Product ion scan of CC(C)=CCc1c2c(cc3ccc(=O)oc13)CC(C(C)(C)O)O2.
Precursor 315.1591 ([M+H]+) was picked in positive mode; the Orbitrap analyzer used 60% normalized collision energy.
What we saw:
103.054 5
131.049 89
142.078 6
145.065 4
159.044 59
171.044 5
187.039 100
188.047 4
195.081 8
198.068 5
199.075 4
223.076 4
